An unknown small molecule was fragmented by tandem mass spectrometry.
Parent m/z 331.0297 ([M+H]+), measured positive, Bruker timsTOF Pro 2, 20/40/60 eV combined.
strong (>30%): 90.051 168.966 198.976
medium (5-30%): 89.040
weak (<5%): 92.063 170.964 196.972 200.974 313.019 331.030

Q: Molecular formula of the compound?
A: C12H15BrN2O4
Q: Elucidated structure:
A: COc1cc(Br)ccc1CNC(=O)NCCC(=O)O
